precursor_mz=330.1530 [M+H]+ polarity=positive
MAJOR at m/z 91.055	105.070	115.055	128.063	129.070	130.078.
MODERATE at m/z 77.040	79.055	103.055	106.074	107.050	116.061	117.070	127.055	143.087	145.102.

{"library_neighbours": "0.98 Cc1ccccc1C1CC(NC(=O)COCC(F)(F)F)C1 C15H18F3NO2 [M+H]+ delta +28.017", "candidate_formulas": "C19H23NO2S (+2.4 ppm), C9H24FN7OS2 (-3.2 ppm), C14H21F2N5S (-8.7 ppm), C16H19N5O3 (-9.3 ppm), C12H28NO5PS (+9.5 ppm); 44 CHNOPSFCl formulas within 10 ppm", "formula": "C19H23NO2S", "groups": "sulfone; secondary amine; benzene ring", "smiles": "Cc1ccccc1C1CC(NCc2ccc(S(C)(=O)=O)cc2)C1", "instrument": "Bruker timsTOF Pro 2", "collision_energy": "60 eV", "ccs": "182.6"}
